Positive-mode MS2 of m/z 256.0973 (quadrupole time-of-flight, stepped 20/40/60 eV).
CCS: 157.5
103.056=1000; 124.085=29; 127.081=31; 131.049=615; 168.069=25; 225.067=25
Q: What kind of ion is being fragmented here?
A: [M+H-CH3OH]+
Q: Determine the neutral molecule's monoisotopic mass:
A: 287.1158
Q: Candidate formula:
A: C16H17NO4
Q: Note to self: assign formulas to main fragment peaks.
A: 131.049 C9H7O+; 103.056 C8H7+
Q: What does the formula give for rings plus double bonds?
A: 9
Q: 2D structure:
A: COC(=O)c1ccc(CCNC(=O)c2occc2C)cc1
Q: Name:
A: methyl 4-{2-[(3-methylfuran-2-yl)formamido]ethyl}benzoate
